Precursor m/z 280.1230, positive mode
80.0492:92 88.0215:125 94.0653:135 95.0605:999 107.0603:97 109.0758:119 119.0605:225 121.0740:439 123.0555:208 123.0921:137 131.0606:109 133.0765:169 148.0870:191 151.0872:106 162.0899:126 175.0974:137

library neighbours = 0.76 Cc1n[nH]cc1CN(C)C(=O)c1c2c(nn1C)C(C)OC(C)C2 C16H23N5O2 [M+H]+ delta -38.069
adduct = [M+H]+
candidate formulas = C12H17N5OS (+1.2 ppm), C10H22N3O2PS (-4.7 ppm), C9H15F2N5O3 (+5.1 ppm); 20 CHNOPSFCl formulas within 10 ppm
formula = C12H17N5OS
smiles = CCc1nsc(NC2CCOC2c2cnn(C)c2)n1
name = rac-3-ethyl-N-[(2R,3S)-2-(1-methyl-1H-pyrazol-4-yl)oxolan-3-yl]-1,2,4-thiadiazol-5-amine
instrument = Bruker timsTOF Pro 2
collision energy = 40 eV
ccs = 162.4
